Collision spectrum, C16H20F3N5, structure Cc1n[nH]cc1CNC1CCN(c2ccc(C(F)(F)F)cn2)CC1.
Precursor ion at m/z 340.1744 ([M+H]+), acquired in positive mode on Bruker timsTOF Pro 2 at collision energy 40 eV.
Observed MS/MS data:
s (30-100%) at m/z 175.048 [C7H6F3N2+], 229.095 [C11H12F3N2+], 95.061 [C5H7N2+].
m (5-30%) at m/z 201.064 [C9H8F3N2+], 246.123 [C11H15F3N3+].
CCS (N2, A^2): 175.5
